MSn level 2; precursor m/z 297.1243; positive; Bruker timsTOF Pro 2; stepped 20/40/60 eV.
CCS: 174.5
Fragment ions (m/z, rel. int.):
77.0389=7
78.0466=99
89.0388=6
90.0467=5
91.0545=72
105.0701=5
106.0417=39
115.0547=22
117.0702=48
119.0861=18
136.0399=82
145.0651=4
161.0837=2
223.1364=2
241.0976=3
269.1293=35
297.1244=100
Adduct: [M+H]+
Formula: C17H16N2O3
Precursor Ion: C17H17N2O3+
Rdbe: 11
Smiles: O=C(NCc1ccc([N+](=O)[O-])cc1)C1(c2ccccc2)CC1
